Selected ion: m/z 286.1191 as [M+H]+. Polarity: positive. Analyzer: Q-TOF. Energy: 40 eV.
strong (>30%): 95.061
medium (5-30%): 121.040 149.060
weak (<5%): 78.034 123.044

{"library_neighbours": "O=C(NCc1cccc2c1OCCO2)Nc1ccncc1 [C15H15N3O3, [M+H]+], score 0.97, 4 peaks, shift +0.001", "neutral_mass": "285.1113", "candidate_formulas": "C15H15N3O3 (+1.7 ppm), C11H19F3NO2P (+4.5 ppm), C9H16N7O2P (+5.3 ppm), C10H21FNO5P (-8.1 ppm); 28 CHNOPSFCl formulas within 10 ppm", "formula": "C15H15N3O3", "smiles": "N(C(=O)NCc1ccc2c(c1)OCCO2)c1ccncc1"}
